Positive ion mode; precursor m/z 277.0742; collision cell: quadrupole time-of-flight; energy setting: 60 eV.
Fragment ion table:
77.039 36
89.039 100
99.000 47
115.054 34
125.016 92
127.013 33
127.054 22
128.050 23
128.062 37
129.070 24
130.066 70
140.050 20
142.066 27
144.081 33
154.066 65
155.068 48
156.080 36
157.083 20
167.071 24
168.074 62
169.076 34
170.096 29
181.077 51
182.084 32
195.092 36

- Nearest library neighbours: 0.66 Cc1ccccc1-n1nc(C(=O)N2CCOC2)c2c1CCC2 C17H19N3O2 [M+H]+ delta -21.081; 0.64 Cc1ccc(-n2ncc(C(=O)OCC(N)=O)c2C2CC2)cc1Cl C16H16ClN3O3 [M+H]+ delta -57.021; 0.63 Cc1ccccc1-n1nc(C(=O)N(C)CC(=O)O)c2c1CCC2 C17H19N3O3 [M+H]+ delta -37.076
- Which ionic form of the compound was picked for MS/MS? [M+H]+
- Neutral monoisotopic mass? 276.0666
- Proposed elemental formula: C14H13ClN2O2
- Which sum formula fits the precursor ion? C14H14ClN2O2+
- Annotated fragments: 125.016 C7H6Cl+, 89.039 C7H5+, 77.039 C6H5+
- Signature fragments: 125.016 = chlorobenzyl; 77.039 = phenyl
- Top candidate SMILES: Cc1ccc(-n2ncc(C(=O)O)c2C2CC2)cc1Cl
